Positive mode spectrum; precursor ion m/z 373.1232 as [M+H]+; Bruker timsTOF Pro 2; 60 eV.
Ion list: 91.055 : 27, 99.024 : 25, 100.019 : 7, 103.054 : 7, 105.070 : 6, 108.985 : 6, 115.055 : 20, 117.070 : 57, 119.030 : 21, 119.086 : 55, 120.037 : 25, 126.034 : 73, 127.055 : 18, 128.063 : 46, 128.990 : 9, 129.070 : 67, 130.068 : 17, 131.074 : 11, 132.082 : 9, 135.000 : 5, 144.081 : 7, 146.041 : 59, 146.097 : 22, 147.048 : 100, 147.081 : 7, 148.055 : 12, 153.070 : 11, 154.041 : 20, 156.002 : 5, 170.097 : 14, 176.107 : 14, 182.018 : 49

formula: C19H18ClFN4O
smiles: OCC1c2ccccc2CCN1Cc1cn(-c2ccc(F)c(Cl)c2)nn1
